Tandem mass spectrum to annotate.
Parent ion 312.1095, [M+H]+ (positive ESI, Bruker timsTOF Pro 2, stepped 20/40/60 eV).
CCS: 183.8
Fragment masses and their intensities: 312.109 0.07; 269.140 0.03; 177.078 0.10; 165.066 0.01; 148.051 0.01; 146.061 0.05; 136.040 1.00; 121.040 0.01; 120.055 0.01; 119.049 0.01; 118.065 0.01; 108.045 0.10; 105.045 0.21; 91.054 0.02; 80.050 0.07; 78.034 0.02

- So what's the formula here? C15H13N5O3
- SMILES: Cc1ccc(C(=O)NCc2nc(-c3cccnc3)no2)c(=O)[nH]1
